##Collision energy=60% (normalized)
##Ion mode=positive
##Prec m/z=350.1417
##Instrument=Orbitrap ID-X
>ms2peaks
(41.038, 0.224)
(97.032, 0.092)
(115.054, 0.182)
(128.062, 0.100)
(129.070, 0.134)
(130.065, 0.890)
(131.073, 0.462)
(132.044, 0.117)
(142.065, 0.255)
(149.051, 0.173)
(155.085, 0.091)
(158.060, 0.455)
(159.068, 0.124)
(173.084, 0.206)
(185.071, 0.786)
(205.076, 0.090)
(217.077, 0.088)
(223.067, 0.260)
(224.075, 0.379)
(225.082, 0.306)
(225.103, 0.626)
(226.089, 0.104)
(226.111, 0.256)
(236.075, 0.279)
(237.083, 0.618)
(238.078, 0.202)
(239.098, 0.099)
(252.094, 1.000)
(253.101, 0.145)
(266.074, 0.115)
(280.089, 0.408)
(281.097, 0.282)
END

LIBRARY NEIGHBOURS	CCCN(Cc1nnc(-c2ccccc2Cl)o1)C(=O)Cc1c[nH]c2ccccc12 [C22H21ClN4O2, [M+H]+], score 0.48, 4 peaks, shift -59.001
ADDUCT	[M+H]+
CANDIDATE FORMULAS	C16H25F2NOS2 (-0.4 ppm), C19H16FN5O (+1.5 ppm), C12H24N5O3PS (+1.9 ppm), C9H22F3N7S2 (+4.0 ppm); 33 CHNOPSFCl formulas within 5 ppm
FORMULA	C19H16FN5O
FRAGMENTS	280.089 C16H11FN3O+; 252.094 C15H11FN3+; 158.060 C10H8NO+; 142.065 C10H8N+; 130.065 C9H8N+
NAME	CFMTI
SMILES	Cc1c(-c2ccc3c(c2)CN(C2CC2)C3=O)nnn1-c1cccnc1F
